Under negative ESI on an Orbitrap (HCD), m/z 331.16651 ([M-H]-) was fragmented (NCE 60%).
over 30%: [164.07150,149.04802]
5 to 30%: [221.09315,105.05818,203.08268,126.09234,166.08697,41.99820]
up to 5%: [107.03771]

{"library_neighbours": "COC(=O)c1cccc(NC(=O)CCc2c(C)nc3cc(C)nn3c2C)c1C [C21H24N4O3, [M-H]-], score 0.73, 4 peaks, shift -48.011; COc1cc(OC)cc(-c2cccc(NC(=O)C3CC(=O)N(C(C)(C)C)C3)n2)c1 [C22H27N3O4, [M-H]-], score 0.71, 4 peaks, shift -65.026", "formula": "C18H24N2O4", "fragments": "221.09315 C11H13N2O3-; 203.08268 C11H11N2O2-; 166.08697 C9H12NO2-; 164.07150 C9H10NO2-; 149.04802 C8H7NO2-; 126.09234 C7H12NO-; 105.05818 C7H7N-; 41.99820 CNO-", "smiles": "COC(=O)c1ccc(NC(=O)CNC(=O)C2CCCCC2)c(C)c1", "name": "Methyl 4-(2-(cyclohexanecarboxamido)acetamido)-3-methylbenzoate"}
